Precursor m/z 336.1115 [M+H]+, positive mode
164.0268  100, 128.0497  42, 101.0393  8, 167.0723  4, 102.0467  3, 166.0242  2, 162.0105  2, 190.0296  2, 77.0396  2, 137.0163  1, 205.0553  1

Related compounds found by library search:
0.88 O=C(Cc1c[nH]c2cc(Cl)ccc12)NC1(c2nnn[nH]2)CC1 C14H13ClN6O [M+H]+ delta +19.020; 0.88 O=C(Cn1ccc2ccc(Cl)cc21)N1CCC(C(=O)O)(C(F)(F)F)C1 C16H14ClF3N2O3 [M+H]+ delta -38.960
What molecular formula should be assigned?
C16H18ClN3O3
Assigned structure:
COC1CC(C(N)=O)N(C(=O)Cn2ccc3ccc(Cl)cc32)C1
Which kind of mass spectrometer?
Bruker timsTOF Pro 2
CE:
60 eV
Collision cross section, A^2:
168.3
